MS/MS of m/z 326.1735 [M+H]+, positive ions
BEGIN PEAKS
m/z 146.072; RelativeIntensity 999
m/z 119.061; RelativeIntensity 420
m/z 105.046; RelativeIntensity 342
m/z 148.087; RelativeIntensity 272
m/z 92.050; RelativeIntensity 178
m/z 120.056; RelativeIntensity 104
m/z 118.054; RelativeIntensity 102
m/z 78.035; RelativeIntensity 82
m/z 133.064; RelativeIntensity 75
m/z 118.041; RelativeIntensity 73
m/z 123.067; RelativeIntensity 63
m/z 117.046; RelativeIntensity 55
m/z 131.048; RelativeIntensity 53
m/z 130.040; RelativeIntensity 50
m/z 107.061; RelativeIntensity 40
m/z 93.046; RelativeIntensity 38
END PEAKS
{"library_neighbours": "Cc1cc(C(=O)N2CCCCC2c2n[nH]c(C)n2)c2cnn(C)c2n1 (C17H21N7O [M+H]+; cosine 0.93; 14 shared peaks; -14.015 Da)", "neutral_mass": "325.1651", "formula": "C16H19N7O", "precursor_ion": "C16H20N7O+", "fragments": "146.072 C8H8N3+, 119.061 C7H7N2+, 105.046 C6H5N2+", "smiles": "Cc1cc(C(=O)N2CCCCC2c2nc[nH]n2)c2cnn(C)c2n1", "name": "1-{1,6-dimethyl-1H-pyrazolo[3,4-b]pyridine-4-carbonyl}-2-(1H-1,2,4-triazol-3-yl)piperidine", "instrument": "Bruker timsTOF Pro 2", "collision_energy": "60 eV", "ccs": "180.2"}
